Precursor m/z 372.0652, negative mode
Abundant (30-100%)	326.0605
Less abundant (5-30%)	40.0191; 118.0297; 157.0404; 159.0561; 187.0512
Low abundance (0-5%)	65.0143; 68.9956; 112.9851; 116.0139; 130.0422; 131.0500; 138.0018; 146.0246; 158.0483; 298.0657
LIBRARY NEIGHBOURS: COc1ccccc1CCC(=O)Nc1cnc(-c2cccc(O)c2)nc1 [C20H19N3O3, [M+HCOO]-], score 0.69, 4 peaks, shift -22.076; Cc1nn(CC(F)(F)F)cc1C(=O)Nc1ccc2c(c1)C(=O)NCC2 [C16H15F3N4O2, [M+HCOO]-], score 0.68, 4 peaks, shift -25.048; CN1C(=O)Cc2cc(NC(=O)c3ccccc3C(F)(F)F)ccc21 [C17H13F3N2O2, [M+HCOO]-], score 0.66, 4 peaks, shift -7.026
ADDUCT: [M+HCOO]-
FORMULA: C16H13N3O3S
PRECURSOR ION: C17H14N3O5S-
FRAGMENTS: 326.0605 C16H12N3O3S-; 187.0512 C10H7N2O2-; 40.0191 C2H2N-
SMILES: O=C(NCc1ccsc1)c1cc(-c2ccc3c(c2)OCO3)n[nH]1
INSTRUMENT: Orbitrap ID-X, MSn scans merged into one pseudo-MS2
COLLISION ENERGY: stepped or merged NCE 15/20/40/60
